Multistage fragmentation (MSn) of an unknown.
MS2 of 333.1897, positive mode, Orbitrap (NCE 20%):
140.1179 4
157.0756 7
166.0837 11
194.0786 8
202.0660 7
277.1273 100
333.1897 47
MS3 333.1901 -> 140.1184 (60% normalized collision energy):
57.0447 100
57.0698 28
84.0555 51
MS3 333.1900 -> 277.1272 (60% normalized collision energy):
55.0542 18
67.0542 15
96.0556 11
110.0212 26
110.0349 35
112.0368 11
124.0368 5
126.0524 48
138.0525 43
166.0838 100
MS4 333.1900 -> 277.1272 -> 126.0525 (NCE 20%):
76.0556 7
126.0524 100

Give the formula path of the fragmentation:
C15H24F3N4O+ -(C8H10F3NO)-> C7H14N3+
C15H24F3N4O+ -(C4H8)-> C11H16F3N4O+ -(C7H9N3O)-> C4H7F3N+
Ionization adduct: [M+H]+. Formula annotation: C15H23F3N4O. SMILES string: CC(C)(C)n1cc(NC(=O)C2CCCN(CC(F)(F)F)C2)cn1.
